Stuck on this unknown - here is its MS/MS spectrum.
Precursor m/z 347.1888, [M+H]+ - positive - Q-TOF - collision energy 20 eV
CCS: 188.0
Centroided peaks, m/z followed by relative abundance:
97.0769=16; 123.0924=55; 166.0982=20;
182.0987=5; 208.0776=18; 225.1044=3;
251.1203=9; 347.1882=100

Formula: C18H23FN4O2
Smiles: Cc1nn(C)cc1C(C)NC(=O)N1CCOC(c2ccccc2F)C1
